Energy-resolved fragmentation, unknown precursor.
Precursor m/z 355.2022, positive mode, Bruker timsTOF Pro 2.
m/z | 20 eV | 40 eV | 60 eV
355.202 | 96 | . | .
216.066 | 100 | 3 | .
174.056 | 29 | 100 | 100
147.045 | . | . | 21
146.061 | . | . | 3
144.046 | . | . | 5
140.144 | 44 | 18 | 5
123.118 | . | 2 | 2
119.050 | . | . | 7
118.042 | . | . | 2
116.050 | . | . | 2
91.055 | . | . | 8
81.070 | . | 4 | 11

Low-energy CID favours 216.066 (C12H10NO3+), whereas high-energy CID favours 174.056 (C10H8NO2+).
{"adduct": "[M+H]+", "fragments": "216.066 C12H10NO3+; 174.056 C10H8NO2+; 147.045 C9H7O2+; 140.144 C9H18N+; 81.070 C6H9+", "formula": "C21H26N2O3", "smiles": "O=C1c2cc(C)ccc2C(=O)N1CCC(=O)N1CCCC2CCCCC21"}
